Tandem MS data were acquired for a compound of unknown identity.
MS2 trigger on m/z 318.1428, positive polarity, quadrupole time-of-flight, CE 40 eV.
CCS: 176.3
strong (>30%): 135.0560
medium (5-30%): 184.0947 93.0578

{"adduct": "[M+H]+", "formula": "C14H18F3N3O2", "smiles": "O=C(NCc1cccnc1)N1CCC(C(O)C(F)(F)F)CC1"}
